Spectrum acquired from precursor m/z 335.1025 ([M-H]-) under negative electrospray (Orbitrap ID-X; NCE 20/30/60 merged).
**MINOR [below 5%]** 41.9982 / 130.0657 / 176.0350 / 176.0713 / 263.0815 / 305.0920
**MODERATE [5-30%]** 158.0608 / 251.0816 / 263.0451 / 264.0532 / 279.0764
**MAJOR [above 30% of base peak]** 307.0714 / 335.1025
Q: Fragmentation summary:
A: 307.0714 C17H11N2O4-; 305.0920 C18H13N2O3-; 279.0764 C16H11N2O3-; 264.0532 C15H8N2O3-; 263.0451 C15H7N2O3-; 251.0816 C15H11N2O2-; 158.0608 C10H8NO-; 130.0657 C9H8N-
Q: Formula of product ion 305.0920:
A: C18H13N2O3-
Q: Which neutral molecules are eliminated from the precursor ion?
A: C2H4 (ethylene) to 307.0714; CH2O (formaldehyde) to 305.0920
Q: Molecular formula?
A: C19H16N2O4
Q: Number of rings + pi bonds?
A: 13
Q: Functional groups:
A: amide; benzene ring; pyridine
Q: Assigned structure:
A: c1c(C(=O)Nc2ccc3c(c2)OCCO3)c2ccccc2c(=O)n1C
Q: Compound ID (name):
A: CeMMEC1
